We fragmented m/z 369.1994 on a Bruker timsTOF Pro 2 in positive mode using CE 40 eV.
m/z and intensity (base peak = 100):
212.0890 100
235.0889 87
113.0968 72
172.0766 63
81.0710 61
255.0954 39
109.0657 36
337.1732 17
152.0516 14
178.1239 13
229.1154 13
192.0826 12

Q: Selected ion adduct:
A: [M+H]+
Q: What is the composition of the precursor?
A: C19H27F2N2O3+
Q: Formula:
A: C19H26F2N2O3
Q: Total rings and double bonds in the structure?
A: 7
Q: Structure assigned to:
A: N-{1-[2-(difluoromethoxy)phenyl]pyrrolidin-3-yl}-1-methoxycyclohexane-1-carboxamide
Q: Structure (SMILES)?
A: COC1(C(=O)NC2CCN(c3ccccc3OC(F)F)C2)CCCCC1
